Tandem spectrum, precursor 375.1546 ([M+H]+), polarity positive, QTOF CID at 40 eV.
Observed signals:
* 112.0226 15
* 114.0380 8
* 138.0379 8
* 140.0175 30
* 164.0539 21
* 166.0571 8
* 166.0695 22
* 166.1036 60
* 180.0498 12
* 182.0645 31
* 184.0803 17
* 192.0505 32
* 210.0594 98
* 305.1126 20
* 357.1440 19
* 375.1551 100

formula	C20H23FN2O2S
smiles	Cc1nc(C2CCCOC2)sc1C(=O)NC1(Cc2ccc(F)cc2)CC1
